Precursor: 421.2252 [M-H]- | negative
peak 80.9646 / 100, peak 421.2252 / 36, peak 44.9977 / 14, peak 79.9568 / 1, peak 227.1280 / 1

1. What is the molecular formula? C20H38O7S
2. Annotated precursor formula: C20H37O7S-
3. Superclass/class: Lipids and lipid-like molecules > Fatty Acyls > Fatty acid esters
4. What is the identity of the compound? Docusate
5. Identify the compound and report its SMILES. CCCCC(CC)COC(=O)CC(C(=O)OCC(CC)CCCC)S(=O)(=O)O
6. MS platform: Orbitrap ID-X
7. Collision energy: stepped or merged NCE 20/30/60
